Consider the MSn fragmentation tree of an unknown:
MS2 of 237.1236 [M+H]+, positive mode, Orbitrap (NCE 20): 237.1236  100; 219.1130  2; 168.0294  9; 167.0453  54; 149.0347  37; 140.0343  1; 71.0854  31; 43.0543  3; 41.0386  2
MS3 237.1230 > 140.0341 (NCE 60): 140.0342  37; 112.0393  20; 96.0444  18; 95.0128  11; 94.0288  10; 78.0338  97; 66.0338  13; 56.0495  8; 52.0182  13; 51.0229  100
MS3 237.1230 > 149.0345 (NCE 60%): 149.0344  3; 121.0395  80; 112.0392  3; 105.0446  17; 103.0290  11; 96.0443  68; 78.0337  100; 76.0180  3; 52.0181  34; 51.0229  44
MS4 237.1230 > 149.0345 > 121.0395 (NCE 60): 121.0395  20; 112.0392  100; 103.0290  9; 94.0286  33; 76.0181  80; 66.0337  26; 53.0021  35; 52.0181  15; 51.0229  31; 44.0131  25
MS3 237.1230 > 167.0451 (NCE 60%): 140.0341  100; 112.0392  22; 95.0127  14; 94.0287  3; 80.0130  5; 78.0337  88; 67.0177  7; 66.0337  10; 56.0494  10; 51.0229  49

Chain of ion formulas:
C12H17N2O3+ -(C5H12O)-> C7H5N2O2+ -(CO)-> C6H5N2O+
C12H17N2O3+ -(C5H10)-> C7H7N2O3+
- Which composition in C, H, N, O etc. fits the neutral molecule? C12H16N2O3
- Please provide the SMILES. CC(C)(C)CNC(=O)c1ccc(C(=O)O)cn1
